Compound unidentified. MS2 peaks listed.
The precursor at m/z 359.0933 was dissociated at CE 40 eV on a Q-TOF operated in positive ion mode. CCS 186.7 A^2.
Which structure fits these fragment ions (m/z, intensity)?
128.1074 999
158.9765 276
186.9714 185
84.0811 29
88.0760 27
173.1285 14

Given [M+H]+, one obtains M = 359.0933 - 1.0073 = 358.0860 Da.
127 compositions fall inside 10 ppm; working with C16H20Cl2N2O3 (+2.6 ppm; RDBE 7).
Can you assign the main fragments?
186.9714 C8H5Cl2O+, loss of C8H16N2O2
158.9765 C7H5Cl2+, loss of C9H16N2O3
128.1074 C7H14NO+, loss of C9H7Cl2NO2
Cleaved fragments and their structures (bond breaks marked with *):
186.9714 *C1COc2c1ccc(Cl)c2Cl
128.1074 *C(C)(C)N1CCOCC1
Hence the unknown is CC(C)(C(=O)NC1COc2c1ccc(Cl)c2Cl)N1CCOCC1, corresponding to C16H20Cl2N2O3.
